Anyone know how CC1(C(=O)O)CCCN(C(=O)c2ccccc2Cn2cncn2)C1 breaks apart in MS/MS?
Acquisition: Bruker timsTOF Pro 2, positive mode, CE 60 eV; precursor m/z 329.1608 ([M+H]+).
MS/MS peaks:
m/z | интенсивность | отнесение
77.0393 | 15 | C6H5+
91.0546 | 100 | C7H7+
104.0500 | 13 | C7H6N+
119.0497 | 52 | C8H7O+
132.0452 | 32 | C8H6NO+
146.0607 | 44 | C9H8NO+
159.0557 | 47 | 
186.0662 | 13 | C10H8N3O+
Ion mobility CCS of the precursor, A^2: 173.4
